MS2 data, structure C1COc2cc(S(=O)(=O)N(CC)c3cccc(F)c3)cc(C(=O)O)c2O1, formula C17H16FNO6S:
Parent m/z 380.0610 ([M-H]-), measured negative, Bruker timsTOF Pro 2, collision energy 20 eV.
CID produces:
strong (>30%): 336.071 [C16H15FNO4S-] 202.034 [C8H9FNO2S-] 138.073 [C8H9FN-]
medium (5-30%): 198.000
Collision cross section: 187.1
